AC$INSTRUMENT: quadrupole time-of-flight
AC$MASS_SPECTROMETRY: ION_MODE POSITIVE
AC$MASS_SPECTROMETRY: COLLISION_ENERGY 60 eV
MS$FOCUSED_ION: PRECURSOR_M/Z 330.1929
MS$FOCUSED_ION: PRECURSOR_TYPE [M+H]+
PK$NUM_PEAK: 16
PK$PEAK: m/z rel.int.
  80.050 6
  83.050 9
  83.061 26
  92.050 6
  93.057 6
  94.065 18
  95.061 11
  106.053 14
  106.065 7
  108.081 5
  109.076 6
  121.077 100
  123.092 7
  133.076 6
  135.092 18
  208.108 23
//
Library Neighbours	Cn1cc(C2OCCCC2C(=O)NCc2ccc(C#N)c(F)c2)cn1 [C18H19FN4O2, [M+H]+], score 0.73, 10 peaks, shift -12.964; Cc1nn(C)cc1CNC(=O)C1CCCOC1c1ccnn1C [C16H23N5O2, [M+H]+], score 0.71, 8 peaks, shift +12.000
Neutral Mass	329.1852
Formula	C17H23N5O2
Fragments	208.108 C10H14N3O2+, 121.077 C7H9N2+, 83.061 C4H7N2+
Smiles	CN(C)c1ccnc(C(=O)NC2CCOC(c3cncn3C)C2)c1
